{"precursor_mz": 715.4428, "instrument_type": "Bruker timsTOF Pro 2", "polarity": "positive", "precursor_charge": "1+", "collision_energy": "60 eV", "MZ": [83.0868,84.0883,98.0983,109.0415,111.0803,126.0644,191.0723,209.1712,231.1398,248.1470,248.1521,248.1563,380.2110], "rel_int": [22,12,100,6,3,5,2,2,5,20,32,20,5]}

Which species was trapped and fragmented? [2M+H]+
Which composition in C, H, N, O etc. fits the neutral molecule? C19H27N5O2
Precursor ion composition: C38H55N10O4+
Best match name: 1-cyclohexanecarbonyl-2-[5-(1-methyl-1H-pyrazol-4-yl)-1,2,4-oxadiazol-3-yl]azepane
Output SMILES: Cn1cc(-c2nc(C3CCCCCN3C(=O)C3CCCCC3)no2)cn1
